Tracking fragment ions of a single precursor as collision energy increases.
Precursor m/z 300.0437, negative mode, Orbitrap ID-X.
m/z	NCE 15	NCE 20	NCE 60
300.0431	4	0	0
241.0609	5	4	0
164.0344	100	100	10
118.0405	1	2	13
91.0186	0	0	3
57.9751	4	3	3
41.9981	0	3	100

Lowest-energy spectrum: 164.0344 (C8H6NO3-) on top. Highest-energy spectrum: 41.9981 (CNO-) on top.
Adduct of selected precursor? [M-H]-. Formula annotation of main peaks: 164.0344 C8H6NO3-; 41.9981 CNO-. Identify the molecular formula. C14H11N3O3S. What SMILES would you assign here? O=C(NC(=S)Nc1cccnc1)c1ccc2c(c1)OCO2.
